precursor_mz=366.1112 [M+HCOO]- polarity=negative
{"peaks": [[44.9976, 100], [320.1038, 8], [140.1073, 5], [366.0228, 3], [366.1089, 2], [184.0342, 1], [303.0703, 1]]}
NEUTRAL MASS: 321.1123
CANDIDATE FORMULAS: C16H20NO4P (0.0 ppm), C15H22ClF2NS (+0.1 ppm), C15H16FN3O4 (+1.6 ppm), C13H18F3N3OS (+2.3 ppm), C18H15F4N (-3.3 ppm); 26 CHNOPSFCl formulas within 5 ppm
FORMULA: C13H18F3N3OS
SMILES: CC(C)(C)NC(=O)C1CCN(c2nc(C(F)(F)F)cs2)C1
INSTRUMENT: Orbitrap ID-X
COLLISION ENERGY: merged NCE 15/20/60
